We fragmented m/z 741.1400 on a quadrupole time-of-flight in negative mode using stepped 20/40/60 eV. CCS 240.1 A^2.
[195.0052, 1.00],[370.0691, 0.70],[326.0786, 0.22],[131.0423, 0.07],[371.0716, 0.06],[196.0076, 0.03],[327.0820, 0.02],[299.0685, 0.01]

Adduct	[2M-H]-
Formula	C15H15F2N3O4S
Fragments	131.0423 C5H5F2N2-
Rdbe	9
Smiles	O=C(O)C1CCN(S(=O)(=O)c2cnn(CC(F)F)c2)c2ccccc21
